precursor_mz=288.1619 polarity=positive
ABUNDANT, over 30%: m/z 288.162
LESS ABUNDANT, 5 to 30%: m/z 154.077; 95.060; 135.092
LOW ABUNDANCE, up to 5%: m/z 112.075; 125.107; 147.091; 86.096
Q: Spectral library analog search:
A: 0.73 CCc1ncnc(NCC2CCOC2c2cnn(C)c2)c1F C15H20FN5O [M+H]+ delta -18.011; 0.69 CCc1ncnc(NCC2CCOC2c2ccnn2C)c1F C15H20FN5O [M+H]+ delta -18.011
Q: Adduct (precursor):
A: [M+H]+
Q: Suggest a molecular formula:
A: C15H18FN5
Q: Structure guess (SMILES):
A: Cc1cc(C)nc(C2CN(c3nc(C)nc(C)c3F)C2)n1
Q: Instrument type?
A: Orbitrap ID-X
Q: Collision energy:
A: 20% (normalized)
